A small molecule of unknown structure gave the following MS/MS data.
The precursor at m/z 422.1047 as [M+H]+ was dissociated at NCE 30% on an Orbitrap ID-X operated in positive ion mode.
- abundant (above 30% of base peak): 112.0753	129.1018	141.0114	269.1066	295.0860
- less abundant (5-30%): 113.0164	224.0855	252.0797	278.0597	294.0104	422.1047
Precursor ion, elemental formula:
C18H21ClN5O3S+
What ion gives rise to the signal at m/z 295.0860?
C12H15N4O3S+
Which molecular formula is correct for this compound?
C18H20ClN5O3S
RDB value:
11
Molecular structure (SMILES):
NC(=O)C1CCN(C(=O)Cc2csc(NC(=O)Nc3ccc(Cl)cc3)n2)CC1
Best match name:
1-[2-(2-{[(4-CHLOROPHENYL)CARBAMOYL]AMINO}-1,3-THIAZOL-4-YL)ACETYL]PIPERIDINE-4-CARBOXAMIDE
